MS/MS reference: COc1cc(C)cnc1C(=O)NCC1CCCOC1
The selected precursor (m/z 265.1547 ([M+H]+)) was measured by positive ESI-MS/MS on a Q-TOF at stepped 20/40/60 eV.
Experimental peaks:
65.039=7 C5H5+
92.050=100 C6H6N+
122.060=20 C7H8NO+
149.071=9 C8H9N2O+
150.055=61 C8H8NO2+
163.087=7 C9H11N2O+
179.082=6 C9H11N2O2+
247.145=3 C14H19N2O2+
265.155=94 C14H21N2O3+
CCS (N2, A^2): 160.0
